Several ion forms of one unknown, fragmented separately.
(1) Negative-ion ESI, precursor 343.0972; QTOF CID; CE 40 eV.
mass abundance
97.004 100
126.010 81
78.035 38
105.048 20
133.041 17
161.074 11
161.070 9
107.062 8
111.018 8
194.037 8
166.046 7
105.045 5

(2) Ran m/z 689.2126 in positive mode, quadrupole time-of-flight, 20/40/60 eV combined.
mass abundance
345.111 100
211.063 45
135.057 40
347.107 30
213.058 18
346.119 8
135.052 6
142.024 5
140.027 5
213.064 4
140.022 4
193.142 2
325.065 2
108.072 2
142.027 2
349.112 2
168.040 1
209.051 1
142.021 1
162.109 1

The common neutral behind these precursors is 344.1045 from 343.0972 as [M-H]-; 344.1027 from 689.2126 as [2M+H]+.
Assigned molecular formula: C17H17ClN4O2
Major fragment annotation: from the [M-H]- precursor, 133.041 C7H5N2O-, 126.010 C6H5ClN-, 107.062 C6H7N2-, 97.004 C3HN2O2-, 78.035 C5H4N-
Structure, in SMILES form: O=C(NCc1ccncc1)NC1CCN(c2ccc(Cl)cc2)C1=O
Which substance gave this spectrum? 3-[1-(4-chlorophenyl)-2-oxopyrrolidin-3-yl]-1-[(pyridin-4-yl)methyl]urea
